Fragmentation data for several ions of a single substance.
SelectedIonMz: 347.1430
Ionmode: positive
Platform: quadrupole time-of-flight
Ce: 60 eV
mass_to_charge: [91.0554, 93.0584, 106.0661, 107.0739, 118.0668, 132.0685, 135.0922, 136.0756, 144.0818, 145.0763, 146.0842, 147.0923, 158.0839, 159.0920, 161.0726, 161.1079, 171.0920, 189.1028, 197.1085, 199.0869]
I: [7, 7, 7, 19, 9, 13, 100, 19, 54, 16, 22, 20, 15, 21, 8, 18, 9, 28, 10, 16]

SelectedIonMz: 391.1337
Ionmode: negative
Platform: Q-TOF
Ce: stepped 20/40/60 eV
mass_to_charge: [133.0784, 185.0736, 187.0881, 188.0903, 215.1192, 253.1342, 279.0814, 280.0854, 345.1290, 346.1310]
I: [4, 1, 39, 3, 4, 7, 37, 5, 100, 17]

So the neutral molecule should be 346.1357 from 347.1430 as [M+H]+; 346.1355 from 391.1337 as [M+HCOO]-.
Formula	C18H22N2O3S
Fragments	from the [M+HCOO]- precursor, 345.1290 C18H21N2O3S-, 279.0814 C13H15N2O3S-, 253.1342 C16H17N2O-, 215.1192 C13H15N2O-, 187.0881 C11H11N2O-
Name	N-[3-(1,1-dioxo-1lambda6,2-thiazolidin-2-yl)-4-methylphenyl]bicyclo[2.2.1]hept-5-ene-2-carboxamide
Smiles	O=S1(=O)CCCN1c1cc(NC(=O)C2CC3C=CC2C3)ccc1C
